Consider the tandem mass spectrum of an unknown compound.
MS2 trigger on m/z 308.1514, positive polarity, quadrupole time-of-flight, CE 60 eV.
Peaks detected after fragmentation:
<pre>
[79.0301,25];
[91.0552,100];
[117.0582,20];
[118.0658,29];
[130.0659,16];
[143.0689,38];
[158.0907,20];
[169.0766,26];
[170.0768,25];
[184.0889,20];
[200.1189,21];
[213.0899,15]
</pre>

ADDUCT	[M+H]+
PRECURSOR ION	C17H18N5O+
FRAGMENTS	169.0766 C11H9N2+, 91.0552 C7H7+, 79.0301 C4H3N2+
FORMULA	C17H17N5O
RDBE	12
SMILES	n1ccnc(C(=O)Nc2cnn(-c3ccccc3C)c2CC)c1
NAME	N-[5-ethyl-1-(2-methylphenyl)-1H-pyrazol-4-yl]pyrazine-2-carboxamide
